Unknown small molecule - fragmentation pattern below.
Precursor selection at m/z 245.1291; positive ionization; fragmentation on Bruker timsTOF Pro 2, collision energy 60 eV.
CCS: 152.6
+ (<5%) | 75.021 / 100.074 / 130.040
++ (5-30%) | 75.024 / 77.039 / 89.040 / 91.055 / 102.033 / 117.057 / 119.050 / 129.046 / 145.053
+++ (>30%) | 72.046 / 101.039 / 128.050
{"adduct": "[M+H]+", "precursor_ion": "C14H17N2O2+", "fragments": "128.050 C9H6N+; 77.039 C6H5+; 72.046 C3H6NO+", "diagnostic_ions": "77.039 = phenyl", "formula": "C14H16N2O2", "rdbe": "8", "groups": "carbamate, benzene ring, pyridine", "smiles": "c1ccc(OC(=O)N(CC)CC)c2ncccc12"}
